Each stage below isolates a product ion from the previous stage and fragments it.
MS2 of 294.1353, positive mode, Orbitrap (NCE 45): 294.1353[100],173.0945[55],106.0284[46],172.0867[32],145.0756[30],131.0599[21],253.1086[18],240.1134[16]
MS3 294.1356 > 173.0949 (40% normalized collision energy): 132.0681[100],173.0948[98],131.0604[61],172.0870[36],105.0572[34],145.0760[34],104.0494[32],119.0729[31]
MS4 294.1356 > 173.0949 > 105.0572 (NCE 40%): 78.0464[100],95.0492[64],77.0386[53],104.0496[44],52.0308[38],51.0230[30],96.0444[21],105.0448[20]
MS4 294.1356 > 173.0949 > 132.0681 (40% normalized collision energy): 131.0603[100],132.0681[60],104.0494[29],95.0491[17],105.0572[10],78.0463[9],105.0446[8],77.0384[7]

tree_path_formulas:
C16H16N5O+ -(C6H5N2O)-> C10H11N3+ -(C2H3N)-> C8H8N2+
{"adduct": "[M+H]+", "formula": "C16H15N5O", "smiles": "Cc1nccn1-c1ccc(CNC(=O)c2cccnc2)cn1"}
